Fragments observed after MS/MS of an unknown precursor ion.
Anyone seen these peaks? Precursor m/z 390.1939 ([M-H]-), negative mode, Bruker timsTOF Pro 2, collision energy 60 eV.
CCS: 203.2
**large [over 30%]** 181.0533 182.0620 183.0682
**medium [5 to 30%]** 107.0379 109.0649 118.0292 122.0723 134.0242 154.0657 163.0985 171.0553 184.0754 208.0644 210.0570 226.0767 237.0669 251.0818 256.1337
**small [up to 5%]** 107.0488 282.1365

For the [M-H]- case the neutral comes to 390.1939 + 1.0073 = 391.2012 Da.
Tolerance 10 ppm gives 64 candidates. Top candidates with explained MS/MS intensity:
C13H27FN9O2P +0.6 ppm, 96%
C22H25N5O2 +0.9 ppm, 100%
C19H26FN5O3 -2.0 ppm, 96%
C17H26ClN9 +3.1 ppm, 96%
C20H30N3O3P -3.3 ppm, 96%
Fragment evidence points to C22H25N5O2; deviation +0.9 ppm, 13 rings plus double bonds.
Fragments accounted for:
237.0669 C14H9N2O2-, loss of C8H15N3
210.0570 C13H8NO2-, loss of C9H16N4
182.0620 C12H8NO-, loss of C10H16N4O
163.0985 C8H11N4-, loss of C14H13NO2
154.0657 C11H8N-, loss of C11H16N4O2
122.0723 C6H8N3-, loss of C16H16N2O2
109.0649 C7H9O-, loss of C15H15N5O
Annotated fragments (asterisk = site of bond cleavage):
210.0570 *Oc1ccc(Nc2ccccc2C(*)=O)cc1
182.0620 *Oc1ccc(Nc2ccccc2*)cc1
163.0985 *NC1CCc2nc(CC)nn2C1
109.0649 *c1ccc(OC)cc1
Spectrum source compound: c1cc(OC)ccc1Nc1ccccc1C(=O)NC1CCc2nc(CC)nn2C1, C22H25N5O2.
